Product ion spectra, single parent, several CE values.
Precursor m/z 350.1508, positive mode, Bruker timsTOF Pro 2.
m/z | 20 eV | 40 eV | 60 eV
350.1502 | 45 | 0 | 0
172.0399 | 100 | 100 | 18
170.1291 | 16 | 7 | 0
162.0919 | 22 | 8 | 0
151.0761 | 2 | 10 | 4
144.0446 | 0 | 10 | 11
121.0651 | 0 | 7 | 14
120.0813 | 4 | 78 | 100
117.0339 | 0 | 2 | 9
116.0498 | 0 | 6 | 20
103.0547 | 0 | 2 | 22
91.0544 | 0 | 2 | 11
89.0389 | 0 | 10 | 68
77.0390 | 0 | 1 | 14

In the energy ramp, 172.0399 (C10H6NO2+) starts as the base peak and 120.0813 (C8H10N+) ends as it.
Identify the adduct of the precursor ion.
[M+H]+
What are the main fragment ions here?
172.0399 C10H6NO2+, 162.0919 C10H12NO+, 144.0446 C9H6NO+, 120.0813 C8H10N+, 116.0498 C8H6N+, 103.0547 C8H7+, 91.0544 C7H7+, 89.0389 C7H5+
Molecular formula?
C20H19N3O3
Known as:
N-[2-(4-acetamidophenyl)ethyl]-4-(1,3-oxazol-5-yl)benzamide
Translate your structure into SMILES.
CC(=O)Nc1ccc(CCNC(=O)c2ccc(-c3cnco3)cc2)cc1
